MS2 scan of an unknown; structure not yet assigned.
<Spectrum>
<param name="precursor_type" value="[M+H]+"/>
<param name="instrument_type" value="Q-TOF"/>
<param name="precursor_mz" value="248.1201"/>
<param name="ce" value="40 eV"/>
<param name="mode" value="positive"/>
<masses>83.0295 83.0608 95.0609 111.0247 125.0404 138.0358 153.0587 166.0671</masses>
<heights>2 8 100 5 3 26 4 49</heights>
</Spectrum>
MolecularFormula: C13H14FN3O. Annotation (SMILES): Cn1nccc1CN1CCOc2ccc(F)cc21.
